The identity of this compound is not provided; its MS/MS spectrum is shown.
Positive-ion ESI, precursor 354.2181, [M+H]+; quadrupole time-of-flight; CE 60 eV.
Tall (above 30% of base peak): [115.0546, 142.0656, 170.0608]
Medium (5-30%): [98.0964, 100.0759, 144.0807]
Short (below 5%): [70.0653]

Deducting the [M+H]+ adduct from the precursor gives 354.2181 - 1.0073 = 353.2108 Da.
Candidates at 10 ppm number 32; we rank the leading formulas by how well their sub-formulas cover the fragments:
C21H27N3O2 +1.4 ppm, 100%
C14H24FN9O +5.8 ppm, 65%
C16H28ClN7 +3.8 ppm, 63%
Fragment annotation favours C21H27N3O2, with a +1.4 ppm error and RDBE of 10.
So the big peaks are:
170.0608 C11H8NO+, loss of C10H20N2O
144.0807 C10H10N+, loss of C11H18N2O2
142.0656 C10H8N+, loss of C11H20N2O2
100.0759 C5H10NO+, loss of C16H18N2O; methylene-morpholinium
98.0964 C6H12N+, loss of C15H16N2O2
70.0653 C4H8N+, loss of C17H20N2O2
These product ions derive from O=C(Cc1cnc2ccccc2c1)N1CCCC(CN2CCOCC2)C1, molecular formula C21H27N3O2.
